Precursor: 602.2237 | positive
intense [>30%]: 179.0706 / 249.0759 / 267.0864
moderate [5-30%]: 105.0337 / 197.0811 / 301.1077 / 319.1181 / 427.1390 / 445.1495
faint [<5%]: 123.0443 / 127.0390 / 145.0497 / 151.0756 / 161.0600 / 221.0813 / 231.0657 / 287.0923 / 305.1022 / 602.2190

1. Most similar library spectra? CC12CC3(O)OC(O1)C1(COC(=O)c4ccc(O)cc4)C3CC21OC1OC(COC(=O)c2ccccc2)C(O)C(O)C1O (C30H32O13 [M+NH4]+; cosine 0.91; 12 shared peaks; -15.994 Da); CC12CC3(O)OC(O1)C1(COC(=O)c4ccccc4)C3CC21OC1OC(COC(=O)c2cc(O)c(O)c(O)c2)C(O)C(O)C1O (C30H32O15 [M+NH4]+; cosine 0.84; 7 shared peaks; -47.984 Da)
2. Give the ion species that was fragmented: [M+NH4]+
3. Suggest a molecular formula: C30H32O12
4. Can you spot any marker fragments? 105.0337 = benzoyl
5. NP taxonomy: Terpenoids / Monoterpenoids
6. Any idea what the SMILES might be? CC12CC3(O)OC(O1)C1(COC(=O)c4ccccc4)C3CC21OC1OC(COC(=O)c2ccccc2)C(O)C(O)C1O
7. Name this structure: Benzoylpaeoniflorin
8. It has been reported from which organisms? Paeonia lactiflora, Paeonia emodi, Paeonia rockii and others
9. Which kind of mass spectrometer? Orbitrap ID-X
10. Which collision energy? NCE 15
